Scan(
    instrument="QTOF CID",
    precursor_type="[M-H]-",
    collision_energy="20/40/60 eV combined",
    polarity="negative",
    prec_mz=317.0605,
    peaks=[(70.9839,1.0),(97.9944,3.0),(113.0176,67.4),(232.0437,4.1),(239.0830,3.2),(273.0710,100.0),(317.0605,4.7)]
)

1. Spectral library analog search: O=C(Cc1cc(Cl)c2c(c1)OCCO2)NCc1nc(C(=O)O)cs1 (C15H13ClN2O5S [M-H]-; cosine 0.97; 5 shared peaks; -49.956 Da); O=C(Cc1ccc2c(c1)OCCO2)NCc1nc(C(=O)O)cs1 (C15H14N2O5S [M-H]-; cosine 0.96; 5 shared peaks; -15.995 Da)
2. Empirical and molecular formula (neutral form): C15H14N2O4S
3. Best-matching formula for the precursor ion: C15H13N2O4S-
4. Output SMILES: O=C(Cc1ccc2c(c1)CCO2)NCc1nc(C(=O)O)cs1
